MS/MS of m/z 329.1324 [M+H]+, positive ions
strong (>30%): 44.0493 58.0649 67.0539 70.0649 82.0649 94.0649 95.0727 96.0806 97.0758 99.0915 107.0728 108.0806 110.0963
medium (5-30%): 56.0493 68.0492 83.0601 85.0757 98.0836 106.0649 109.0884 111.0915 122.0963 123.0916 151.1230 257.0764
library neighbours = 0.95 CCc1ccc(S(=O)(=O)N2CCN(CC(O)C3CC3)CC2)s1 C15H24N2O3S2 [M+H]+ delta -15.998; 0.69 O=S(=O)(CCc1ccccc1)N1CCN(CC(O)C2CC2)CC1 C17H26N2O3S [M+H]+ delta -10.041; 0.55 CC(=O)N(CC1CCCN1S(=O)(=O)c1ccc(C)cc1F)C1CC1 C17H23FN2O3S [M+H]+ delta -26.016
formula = C15H21FN2O3S
groups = alcohol, tertiary amine, sulfonamide, benzene ring, piperazine, aryl fluoride
smiles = O=S(=O)(c1cccc(F)c1)N1CCN(CC(O)C2CC2)CC1
instrument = Orbitrap ID-X
collision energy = NCE 60
